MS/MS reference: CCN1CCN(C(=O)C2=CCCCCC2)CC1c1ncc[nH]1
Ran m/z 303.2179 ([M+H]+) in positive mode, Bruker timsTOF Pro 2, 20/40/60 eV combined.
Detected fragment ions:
93.0703 = 4.3% = C7H9+; 95.0860 = 29.3% = C7H11+; 112.0999 = 3.7% = C6H12N2+; 113.1077 = 3.7% = C6H13N2+; 123.0809 = 29.3% = C8H11O+; 178.1230 = 2.4% = C11H16NO+; 190.1234 = 5.1% = C12H16NO+; 192.1395 = 2.2% = C12H18NO+; 235.1810 = 100.0% = C14H23N2O+; 303.2182 = 29.5% = C17H27N4O+
Ion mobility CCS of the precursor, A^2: 174.6
